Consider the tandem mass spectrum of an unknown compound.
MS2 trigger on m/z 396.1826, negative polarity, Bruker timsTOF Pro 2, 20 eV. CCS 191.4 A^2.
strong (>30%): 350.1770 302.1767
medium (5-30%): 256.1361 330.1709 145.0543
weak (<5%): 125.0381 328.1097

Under [M+HCOO]-, neutral M equals 396.1826 - 44.9982 = 351.1844 Da.
37 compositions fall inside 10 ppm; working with C19H26FNO4 (-0.5 ppm; RDBE 7).
What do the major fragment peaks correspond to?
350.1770 C19H25FNO4-, loss of formic acid from the adduct (CH2O2)
330.1709 C19H24NO4-, loss of CH3FO2
Proposed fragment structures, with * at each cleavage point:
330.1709 *c1ccc(C)cc1OCC(=O)NC1CC(OCC)C12CCOCC2
All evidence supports C19H26FNO4 with the connectivity CCOC1CC(NC(=O)COc2cc(C)ccc2F)C12CCOCC2.
